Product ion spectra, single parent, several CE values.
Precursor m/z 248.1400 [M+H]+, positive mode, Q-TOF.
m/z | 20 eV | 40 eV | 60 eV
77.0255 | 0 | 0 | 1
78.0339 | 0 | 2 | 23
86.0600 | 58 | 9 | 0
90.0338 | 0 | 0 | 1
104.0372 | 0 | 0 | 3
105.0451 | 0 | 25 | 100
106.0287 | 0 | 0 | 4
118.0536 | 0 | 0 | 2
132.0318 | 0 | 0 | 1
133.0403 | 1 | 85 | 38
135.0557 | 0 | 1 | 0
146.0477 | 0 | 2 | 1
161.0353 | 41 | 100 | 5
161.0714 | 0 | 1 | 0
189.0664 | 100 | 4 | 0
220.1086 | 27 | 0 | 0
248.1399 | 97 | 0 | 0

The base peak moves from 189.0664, C10H9N2O2+, at the lowest energy to 105.0451, C6H5N2+, at the highest.
Question: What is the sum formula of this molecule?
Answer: C13H17N3O2
Question: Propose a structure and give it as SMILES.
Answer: CCOc1nc2cc(C(=O)N(C)CC)ccc2[nH]1
